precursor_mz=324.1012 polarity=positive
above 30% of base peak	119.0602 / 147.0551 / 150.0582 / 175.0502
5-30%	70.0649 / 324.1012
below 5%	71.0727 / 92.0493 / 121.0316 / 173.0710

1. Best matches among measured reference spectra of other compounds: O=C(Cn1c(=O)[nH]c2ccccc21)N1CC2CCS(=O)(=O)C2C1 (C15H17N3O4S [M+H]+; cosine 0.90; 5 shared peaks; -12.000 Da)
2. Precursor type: [M+H]+
3. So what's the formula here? C14H17N3O4S
4. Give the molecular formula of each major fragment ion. 150.0582 C5H12NO2S+, 147.0551 C8H7N2O+, 119.0602 C7H7N2+
5. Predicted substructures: amide; sulfone; benzene ring; pyrrolidine; imidazole
6. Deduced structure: CS(=O)(=O)C1CCN(C(=O)Cn2c(=O)[nH]c3ccccc32)C1
7. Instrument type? Orbitrap ID-X
8. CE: NCE 20/30/60 merged
